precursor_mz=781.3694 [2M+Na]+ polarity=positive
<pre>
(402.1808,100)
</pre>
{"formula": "C22H25N3O3", "instrument": "Bruker timsTOF Pro 2", "collision_energy": "40 eV", "ccs": "276.3"}
